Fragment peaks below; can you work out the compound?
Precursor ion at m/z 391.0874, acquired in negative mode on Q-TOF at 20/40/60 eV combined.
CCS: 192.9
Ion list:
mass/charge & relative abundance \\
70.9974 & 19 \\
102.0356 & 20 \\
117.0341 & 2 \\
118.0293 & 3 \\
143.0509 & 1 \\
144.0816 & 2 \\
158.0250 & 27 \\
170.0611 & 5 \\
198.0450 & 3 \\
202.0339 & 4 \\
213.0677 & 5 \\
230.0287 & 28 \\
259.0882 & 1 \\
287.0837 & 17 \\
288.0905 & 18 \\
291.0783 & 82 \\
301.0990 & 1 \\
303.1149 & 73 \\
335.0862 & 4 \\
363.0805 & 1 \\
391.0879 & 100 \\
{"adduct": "[M-H]-", "formula": "C20H16N4O3S", "groups": "amide; benzene ring; furan", "smiles": "Cc1cccc(NC(=O)c2oc3ccccc3c2NC(=O)c2snnc2C)c1"}
